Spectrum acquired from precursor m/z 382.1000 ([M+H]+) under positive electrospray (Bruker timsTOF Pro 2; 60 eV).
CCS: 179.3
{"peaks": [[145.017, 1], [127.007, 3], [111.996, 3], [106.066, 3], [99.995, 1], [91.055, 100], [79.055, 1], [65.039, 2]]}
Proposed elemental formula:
C17H20ClN3O3S
Compound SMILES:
Nc1ncc(Cl)cc1S(=O)(=O)N(Cc1ccccc1)C(CO)C1CC1
